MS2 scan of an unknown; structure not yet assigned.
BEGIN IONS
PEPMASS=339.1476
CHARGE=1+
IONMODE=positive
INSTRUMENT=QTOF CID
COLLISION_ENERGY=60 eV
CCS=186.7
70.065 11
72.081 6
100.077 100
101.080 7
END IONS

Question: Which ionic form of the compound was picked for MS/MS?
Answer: [M+H]+
Question: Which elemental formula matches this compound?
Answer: C17H23ClN2O3
Question: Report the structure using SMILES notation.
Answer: O=C(CN1CCOCC1)N1CC(CO)C(c2ccc(Cl)cc2)C1
